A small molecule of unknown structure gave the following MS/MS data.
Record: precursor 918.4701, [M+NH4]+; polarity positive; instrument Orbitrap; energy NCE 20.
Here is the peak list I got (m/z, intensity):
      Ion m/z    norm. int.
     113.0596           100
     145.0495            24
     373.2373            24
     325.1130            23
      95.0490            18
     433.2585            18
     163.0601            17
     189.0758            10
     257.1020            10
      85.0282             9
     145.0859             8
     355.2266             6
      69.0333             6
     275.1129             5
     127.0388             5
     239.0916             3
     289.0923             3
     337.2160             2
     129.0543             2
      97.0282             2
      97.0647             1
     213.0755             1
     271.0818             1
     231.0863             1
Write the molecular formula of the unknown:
C44H68O19
Groups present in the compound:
ester, lactone, alcohol, methoxy, glycoside, steroid-type tetracycle
Deduced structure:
C1(C)OC(OC2CCC3(C)C(CCC4C3CCC3(C)C(C5=CC(=O)OC5)C(OC(C)=O)CC43O)C2)CC(OC)C1OC1OC(COC2OC(CO)C(O)C(O)C2O)C(O)C(O)C1O
